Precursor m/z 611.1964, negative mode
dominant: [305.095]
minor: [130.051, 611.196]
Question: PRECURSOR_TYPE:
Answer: [2M-H]-
Question: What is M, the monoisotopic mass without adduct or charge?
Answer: 306.1016
Question: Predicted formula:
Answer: C15H15FN2O4
Question: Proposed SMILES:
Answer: O=C(O)C1CN(C(=O)Cc2c[nH]c3cc(F)ccc23)CCO1
Question: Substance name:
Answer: 4-[2-(6-fluoro-1H-indol-3-yl)acetyl]morpholine-2-carboxylic acid
Question: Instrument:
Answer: Bruker timsTOF Pro 2
Question: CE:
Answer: 20 eV
Question: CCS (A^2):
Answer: 227.1
